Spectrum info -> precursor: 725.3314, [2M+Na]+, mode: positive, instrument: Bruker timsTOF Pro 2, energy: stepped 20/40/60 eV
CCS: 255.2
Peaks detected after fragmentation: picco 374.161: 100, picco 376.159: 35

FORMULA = C18H26ClN3O2
PRECURSOR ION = C36H52Cl2N6NaO4+
